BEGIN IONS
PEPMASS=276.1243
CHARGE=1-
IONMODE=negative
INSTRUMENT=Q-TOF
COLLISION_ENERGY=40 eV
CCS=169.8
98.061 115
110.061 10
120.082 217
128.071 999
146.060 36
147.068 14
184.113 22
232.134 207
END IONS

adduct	[M-H]-
formula	C15H19NO4
smiles	Cc1cc(C)c(C(=O)O)cc1NC(=O)C1CCOCC1
name	2,4-dimethyl-5-(oxane-4-amido)benzoic acid
